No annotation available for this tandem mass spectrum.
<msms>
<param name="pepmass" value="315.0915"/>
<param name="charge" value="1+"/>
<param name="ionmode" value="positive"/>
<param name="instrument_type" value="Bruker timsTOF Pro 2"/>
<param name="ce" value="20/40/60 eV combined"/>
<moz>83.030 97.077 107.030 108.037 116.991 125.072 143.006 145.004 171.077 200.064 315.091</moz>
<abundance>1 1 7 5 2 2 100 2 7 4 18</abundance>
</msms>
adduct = [M+H]+
formula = C14H16ClFN2O3
smiles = CN(Cc1ccc(F)cc1Cl)C1CCN(CC(=O)O)C1=O
name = 2-(3-{[(2-chloro-4-fluorophenyl)methyl](methyl)amino}-2-oxopyrrolidin-1-yl)acetic acid
